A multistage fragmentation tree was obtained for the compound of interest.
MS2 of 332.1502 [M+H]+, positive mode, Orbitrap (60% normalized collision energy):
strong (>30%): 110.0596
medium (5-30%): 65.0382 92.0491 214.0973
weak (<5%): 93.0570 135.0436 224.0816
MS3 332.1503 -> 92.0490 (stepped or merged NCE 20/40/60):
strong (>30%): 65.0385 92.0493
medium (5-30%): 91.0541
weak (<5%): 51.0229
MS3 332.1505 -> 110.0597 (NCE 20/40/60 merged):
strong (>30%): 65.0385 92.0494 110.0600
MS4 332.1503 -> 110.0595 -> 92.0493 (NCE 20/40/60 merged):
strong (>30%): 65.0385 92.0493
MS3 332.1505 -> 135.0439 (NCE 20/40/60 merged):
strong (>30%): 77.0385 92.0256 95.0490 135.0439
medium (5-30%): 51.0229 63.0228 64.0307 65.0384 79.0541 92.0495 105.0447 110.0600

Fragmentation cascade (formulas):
C19H18N5O+ -(C13H12N4O)-> C6H6N+
{"formula": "C19H17N5O", "smiles": "c12ncn(Cc3ccccn3)c(=O)c1cnn2-c1ccc(C)cc1C"}
